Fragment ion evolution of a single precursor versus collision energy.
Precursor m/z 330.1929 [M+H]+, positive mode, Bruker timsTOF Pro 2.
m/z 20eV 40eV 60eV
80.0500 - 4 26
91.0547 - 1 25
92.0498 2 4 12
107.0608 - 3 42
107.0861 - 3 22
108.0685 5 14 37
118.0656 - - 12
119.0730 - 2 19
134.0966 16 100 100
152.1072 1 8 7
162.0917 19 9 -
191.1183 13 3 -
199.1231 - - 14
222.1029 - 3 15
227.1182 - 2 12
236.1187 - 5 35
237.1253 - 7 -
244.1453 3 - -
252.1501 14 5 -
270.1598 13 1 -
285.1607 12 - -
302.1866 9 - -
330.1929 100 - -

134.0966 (C9H12N+) becomes the base peak at high energy, while 330.1929 (C17H24N5O2+) holds that role at low energy.
FRAGMENTS: 227.1182 C14H15N2O+, 199.1231 C13H15N2+, 191.1183 C11H15N2O+, 162.0917 C10H12NO+, 134.0966 C9H12N+, 119.0730 C8H9N+, 118.0656 C8H8N+, 108.0685 C6H8N2+
FORMULA: C17H23N5O2
SMILES: COC1CN(C(=O)c2ccc(C(C)(C)C)cn2)CC1c1c[nH]nn1
NAME: 5-tert-butyl-2-[(3S,4S)-3-methoxy-4-(1H-1,2,3-triazol-4-yl)pyrrolidine-1-carbonyl]pyridine
